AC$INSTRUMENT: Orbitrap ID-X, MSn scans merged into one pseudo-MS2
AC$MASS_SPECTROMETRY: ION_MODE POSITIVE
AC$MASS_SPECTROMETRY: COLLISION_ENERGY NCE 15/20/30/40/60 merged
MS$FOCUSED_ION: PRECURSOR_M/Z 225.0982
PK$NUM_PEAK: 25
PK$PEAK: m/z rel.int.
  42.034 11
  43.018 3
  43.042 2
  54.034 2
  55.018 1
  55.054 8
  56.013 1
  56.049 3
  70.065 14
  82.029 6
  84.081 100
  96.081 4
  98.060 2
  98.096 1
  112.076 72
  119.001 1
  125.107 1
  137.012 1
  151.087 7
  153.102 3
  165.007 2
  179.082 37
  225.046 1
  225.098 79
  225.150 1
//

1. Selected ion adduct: [M+H]+
2. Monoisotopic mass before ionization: 224.0909
3. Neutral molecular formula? C9H12N4O3
4. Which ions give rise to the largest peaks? 112.076 C6H10NO+; 84.081 C5H10N+; 70.065 C4H8N+; 55.054 C4H7+; 42.034 C2H4N+
5. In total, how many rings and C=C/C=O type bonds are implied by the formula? 6
6. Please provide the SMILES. O=C(O)c1cn(CC(=O)N2CCCC2)nn1
